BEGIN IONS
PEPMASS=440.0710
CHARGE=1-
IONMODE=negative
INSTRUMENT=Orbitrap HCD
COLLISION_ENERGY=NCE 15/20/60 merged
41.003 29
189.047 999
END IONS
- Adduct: [M-H]-
- Neutral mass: 441.0770
- Top-ranked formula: C19H15F4N3O3S
- Key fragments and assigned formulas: 189.047 C10H6FN2O-
- Which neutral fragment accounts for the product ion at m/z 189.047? C9H8F3NO2S
- Structural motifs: sulfonamide; benzene ring; trifluoromethyl; aryl fluoride
- What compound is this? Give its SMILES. c1cc(-c2ccc(F)cc2)nnc1OCCNS(=O)(=O)c1ccccc1C(F)(F)F
